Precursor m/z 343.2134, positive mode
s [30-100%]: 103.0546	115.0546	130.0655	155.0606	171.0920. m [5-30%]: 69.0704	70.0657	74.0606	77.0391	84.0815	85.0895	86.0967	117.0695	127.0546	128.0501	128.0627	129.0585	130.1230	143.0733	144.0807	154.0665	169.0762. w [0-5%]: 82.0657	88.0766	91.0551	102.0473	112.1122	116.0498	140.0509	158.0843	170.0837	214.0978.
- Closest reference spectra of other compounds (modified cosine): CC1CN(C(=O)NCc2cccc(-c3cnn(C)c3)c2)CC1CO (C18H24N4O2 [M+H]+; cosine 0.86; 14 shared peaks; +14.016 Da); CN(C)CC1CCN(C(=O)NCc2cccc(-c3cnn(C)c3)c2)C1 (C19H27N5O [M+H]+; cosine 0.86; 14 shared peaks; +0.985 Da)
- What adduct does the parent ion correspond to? [M+H]+
- Which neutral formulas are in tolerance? C19H26N4O2 (+1.6 ppm), C16H30ClF3N2 (+3.4 ppm), C14H32FN2O4P (-6.6 ppm), C16H30N4O2S (-8.3 ppm); 33 CHNOPSFCl formulas within 10 ppm
- Which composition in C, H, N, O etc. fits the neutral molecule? C19H26N4O2
- Annotated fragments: 171.0920 C11H11N2+; 155.0606 C10H7N2+; 70.0657 C4H8N+
- Present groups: urea, benzene ring, morpholine, pyrazole
- What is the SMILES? CCC1(C)CN(C(=O)NCc2cccc(-c3cnn(C)c3)c2)CCO1
- Instrument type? Bruker timsTOF Pro 2
- Which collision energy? 60 eV
- Collision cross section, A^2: 190.0
